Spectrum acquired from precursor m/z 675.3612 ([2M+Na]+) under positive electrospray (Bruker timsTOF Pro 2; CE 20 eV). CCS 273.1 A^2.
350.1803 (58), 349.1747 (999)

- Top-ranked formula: C17H22N6O
- Exercise: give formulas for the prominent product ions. 349.1747 C17H22N6NaO+
